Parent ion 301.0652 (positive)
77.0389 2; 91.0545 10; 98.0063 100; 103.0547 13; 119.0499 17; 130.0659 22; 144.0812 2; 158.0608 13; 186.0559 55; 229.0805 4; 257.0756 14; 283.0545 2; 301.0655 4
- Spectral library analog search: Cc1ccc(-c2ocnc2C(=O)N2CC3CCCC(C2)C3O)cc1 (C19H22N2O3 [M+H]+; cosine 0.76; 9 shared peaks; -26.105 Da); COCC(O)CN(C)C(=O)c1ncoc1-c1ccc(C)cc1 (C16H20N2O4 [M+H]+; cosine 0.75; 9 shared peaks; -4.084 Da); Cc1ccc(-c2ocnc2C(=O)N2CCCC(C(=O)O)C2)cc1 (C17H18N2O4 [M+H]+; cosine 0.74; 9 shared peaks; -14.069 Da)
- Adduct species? [M+H]+
- Top-ranked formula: C15H12N2O3S
- Which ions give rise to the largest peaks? 186.0559 C11H8NO2+, 130.0659 C9H8N+, 98.0063 C4H4NS+
- Predicted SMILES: Cc1ccc(-c2ocnc2C(=O)OCc2nccs2)cc1
- MS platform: Bruker timsTOF Pro 2
- Energy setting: stepped 20/40/60 eV
- CCS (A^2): 167.8
